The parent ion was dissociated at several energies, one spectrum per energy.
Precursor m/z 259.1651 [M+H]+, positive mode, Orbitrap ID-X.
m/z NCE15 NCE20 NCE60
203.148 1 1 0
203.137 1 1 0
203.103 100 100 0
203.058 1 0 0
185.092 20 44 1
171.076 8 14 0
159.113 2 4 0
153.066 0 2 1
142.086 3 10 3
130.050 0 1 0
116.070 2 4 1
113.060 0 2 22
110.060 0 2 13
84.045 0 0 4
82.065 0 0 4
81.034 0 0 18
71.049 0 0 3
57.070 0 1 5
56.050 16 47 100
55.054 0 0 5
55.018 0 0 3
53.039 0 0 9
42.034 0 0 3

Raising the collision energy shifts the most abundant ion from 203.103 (C8H15N2O4+) to 56.050 (C3H6N+).
Molecular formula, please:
C12H22N2O4
Proposed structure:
COC(=O)C1CN(C(=O)OC(C)(C)C)CCC1N
